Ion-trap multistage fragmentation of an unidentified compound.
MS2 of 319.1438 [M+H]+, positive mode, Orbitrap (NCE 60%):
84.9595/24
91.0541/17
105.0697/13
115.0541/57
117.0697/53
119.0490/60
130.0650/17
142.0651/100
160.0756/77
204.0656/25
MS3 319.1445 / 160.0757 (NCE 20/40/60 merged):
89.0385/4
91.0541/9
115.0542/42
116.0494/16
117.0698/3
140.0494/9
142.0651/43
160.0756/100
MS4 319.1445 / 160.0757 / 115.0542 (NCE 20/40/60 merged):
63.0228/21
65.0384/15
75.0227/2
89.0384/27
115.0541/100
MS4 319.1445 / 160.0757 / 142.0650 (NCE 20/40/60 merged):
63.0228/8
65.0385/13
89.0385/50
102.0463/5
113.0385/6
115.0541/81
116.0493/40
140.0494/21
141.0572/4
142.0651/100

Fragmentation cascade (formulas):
C20H19N2O2+, minus C10H9NO gives C10H10NO+, minus CH3NO gives C9H7+
C20H19N2O2+, minus C10H9NO gives C10H10NO+, minus H2O gives C10H8N+
Elemental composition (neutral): C20H18N2O2. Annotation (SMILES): Cc1ccc(-c2cc(C(=O)N3CCc4ccccc4C3)no2)cc1.
